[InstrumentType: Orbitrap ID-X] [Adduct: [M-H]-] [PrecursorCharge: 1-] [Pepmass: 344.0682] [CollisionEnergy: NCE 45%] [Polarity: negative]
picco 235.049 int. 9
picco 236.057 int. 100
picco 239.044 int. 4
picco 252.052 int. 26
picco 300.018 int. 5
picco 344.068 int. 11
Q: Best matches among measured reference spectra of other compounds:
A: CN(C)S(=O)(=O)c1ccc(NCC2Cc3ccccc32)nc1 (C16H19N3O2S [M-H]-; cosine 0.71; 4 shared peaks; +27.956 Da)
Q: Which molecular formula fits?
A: C14H14F3N3O2S
Q: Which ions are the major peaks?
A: 300.018 C12H7F3N2O2S-; 235.049 C12H6F3N2-
Q: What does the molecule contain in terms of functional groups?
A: aniline nitrogen; sulfonamide; benzene ring; pyridine; trifluoromethyl
Q: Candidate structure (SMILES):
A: CN(C)S(=O)(=O)c1ccc(Nc2cccc(C(F)(F)F)c2)nc1
